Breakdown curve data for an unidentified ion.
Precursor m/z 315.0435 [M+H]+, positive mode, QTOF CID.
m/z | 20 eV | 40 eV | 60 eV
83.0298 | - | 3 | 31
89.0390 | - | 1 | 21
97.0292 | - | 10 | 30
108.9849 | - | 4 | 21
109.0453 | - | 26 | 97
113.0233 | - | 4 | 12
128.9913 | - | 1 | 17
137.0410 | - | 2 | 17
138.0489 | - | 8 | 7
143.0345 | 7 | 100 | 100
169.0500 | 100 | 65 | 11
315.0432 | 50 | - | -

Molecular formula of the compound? C14H12ClFO5. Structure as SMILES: O=c1cc(CO)occ1OCCOc1ccc(Cl)c(F)c1.
